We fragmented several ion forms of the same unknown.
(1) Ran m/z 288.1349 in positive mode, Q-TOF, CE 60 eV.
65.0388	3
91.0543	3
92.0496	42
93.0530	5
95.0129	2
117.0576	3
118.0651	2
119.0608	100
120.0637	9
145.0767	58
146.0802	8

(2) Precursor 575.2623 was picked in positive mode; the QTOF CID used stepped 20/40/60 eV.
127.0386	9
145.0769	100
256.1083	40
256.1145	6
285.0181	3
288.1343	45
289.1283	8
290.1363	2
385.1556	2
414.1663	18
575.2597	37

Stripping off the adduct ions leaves 287.1276 from 288.1349 as [M+H]+, 287.1275 from 575.2623 as [2M+H]+.
Formula	C15H17N3O3
Fragments	from the [2M+H]+ precursor, 288.1343 C15H18N3O3+, 256.1083 C14H14N3O2+, 145.0769 C9H9N2+, 127.0386 C6H7O3+
Smiles	COC(=O)C1(C(=O)NCc2cn3cccc(C)c3n2)CC1
